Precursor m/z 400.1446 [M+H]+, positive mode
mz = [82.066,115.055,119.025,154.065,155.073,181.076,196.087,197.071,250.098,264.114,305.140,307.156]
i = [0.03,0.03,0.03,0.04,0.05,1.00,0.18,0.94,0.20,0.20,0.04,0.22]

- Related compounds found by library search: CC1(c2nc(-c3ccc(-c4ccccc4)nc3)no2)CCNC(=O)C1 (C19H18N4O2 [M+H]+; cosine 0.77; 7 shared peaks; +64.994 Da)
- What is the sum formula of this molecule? C19H21N5O3S
- Peak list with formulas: 307.156 C18H19N4O+; 264.114 C16H14N3O+; 250.098 C15H12N3O+; 197.071 C12H9N2O+; 196.087 C12H10N3+
- Assigned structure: CNS(=O)(=O)N1CCC(c2nc(-c3ccc(-c4ccccc4)nc3)no2)CC1
- MS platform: Bruker timsTOF Pro 2
- Which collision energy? 60 eV
- Collision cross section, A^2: 198.2
